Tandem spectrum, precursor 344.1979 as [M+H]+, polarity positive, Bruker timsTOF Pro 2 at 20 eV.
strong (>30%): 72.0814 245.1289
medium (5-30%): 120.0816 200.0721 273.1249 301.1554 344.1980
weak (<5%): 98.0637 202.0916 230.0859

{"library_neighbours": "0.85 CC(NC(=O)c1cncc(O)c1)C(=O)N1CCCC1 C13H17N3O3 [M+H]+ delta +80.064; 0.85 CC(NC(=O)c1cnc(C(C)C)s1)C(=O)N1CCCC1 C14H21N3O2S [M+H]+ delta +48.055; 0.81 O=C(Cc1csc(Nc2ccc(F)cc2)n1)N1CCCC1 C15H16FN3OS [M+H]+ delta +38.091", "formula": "C19H25N3O3", "precursor_ion": "C19H26N3O3+", "neutral_losses": "C4H9N (pyrrolidine) to 273.1249", "groups": "amide; lactam; benzene ring; pyrrolidine", "smiles": "CN1CC(C(=O)NC(Cc2ccccc2)C(=O)N2CCCC2)CC1=O"}
